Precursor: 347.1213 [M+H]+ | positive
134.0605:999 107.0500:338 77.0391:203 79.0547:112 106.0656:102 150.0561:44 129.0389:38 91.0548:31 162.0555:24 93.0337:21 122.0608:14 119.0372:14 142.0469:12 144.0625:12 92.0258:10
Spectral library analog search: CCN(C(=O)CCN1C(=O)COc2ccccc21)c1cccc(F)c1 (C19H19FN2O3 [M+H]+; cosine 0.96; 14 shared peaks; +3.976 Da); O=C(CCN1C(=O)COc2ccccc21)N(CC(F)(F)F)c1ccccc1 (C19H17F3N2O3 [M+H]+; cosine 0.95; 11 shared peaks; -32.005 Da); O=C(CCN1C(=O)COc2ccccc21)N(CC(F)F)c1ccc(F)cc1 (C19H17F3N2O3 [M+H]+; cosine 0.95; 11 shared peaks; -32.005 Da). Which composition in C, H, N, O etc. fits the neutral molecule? C18H16F2N2O3. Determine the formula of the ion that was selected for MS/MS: C18H17F2N2O3+. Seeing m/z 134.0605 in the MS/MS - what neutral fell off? C10H9F2NO2. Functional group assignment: amide, lactam, benzene ring, aryl fluoride. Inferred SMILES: CN(C(=O)CCN1C(=O)COc2ccccc21)c1c(F)cccc1F. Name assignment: N-(2,6-difluorophenyl)-N-methyl-3-(3-oxo-3,4-dihydro-2H-1,4-benzoxazin-4-yl)propanamide. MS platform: Bruker timsTOF Pro 2. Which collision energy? 60 eV. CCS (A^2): 174.8.
